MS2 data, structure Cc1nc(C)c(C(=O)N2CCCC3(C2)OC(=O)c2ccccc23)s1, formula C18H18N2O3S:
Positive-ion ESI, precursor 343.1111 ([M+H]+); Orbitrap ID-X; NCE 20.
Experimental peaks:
big peaks: 140.016 [C6H6NOS+], 343.111 [C18H19N2O3S+]
mid-size peaks: 230.081 [C13H12NO3+], 325.101 [C18H17N2O2S+]
small peaks: 186.091 [C12H12NO+], 204.102 [C12H14NO2+], 212.071 [C13H10NO2+]
